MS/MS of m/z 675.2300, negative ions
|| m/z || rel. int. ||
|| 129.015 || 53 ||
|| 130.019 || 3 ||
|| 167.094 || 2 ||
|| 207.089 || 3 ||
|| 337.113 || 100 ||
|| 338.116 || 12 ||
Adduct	[2M-H]-
Neutral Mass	338.1190
Formula	C15H16F2N4O3
Fragments	207.089 C9H11N4O2-
Smiles	c1(C2CCCCN2C(=O)COc2cc(F)cc(F)c2)nc(=O)[nH][nH]1
Instrument	Bruker timsTOF Pro 2
Collision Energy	stepped 20/40/60 eV
Ccs	251.2
